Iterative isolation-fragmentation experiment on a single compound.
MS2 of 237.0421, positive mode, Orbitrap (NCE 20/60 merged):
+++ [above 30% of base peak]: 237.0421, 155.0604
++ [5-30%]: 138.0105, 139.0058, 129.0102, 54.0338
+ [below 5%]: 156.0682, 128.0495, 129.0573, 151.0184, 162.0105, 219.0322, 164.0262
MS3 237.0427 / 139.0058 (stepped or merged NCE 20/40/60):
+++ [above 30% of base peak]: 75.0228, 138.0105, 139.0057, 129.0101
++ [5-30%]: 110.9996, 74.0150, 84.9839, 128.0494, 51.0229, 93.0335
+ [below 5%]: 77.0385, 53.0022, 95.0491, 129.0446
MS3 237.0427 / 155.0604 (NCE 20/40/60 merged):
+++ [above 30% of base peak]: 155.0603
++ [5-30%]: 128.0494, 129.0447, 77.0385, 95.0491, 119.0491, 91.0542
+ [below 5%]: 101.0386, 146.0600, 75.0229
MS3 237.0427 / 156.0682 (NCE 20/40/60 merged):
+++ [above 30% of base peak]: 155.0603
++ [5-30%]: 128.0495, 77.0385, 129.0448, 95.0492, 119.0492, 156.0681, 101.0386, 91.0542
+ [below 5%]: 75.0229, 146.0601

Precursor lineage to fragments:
C11H10ClN2O2+, minus CH3ClO2 gives C10H7N2+
C11H10ClN2O2+, minus CH2ClO2 gives C10H8N2+
ADDUCT	[M+H]+
FORMULA	C11H9ClN2O2
SMILES	c1(C)cn(-c2ccccc2Cl)nc1C(=O)O
